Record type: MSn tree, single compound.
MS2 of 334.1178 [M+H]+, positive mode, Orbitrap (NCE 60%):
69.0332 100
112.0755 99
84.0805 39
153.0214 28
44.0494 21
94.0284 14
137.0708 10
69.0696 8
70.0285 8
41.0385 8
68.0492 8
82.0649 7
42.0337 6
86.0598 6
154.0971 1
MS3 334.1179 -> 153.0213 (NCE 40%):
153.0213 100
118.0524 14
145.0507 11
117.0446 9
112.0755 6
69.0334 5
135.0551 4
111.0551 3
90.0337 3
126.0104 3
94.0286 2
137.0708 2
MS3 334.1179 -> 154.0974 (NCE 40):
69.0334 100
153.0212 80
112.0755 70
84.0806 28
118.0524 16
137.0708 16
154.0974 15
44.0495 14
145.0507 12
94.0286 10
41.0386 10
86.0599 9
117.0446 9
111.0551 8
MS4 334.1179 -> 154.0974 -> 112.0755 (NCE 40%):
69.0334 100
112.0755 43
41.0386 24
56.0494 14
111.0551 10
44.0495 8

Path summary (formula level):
C14H17ClN7O+ -(C7H11N5O)-> C7H6ClN2+
FORMULA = C14H16ClN7O
SMILES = O=C(CCCn1cnnn1)NCCn1cnc2cc(Cl)ccc21
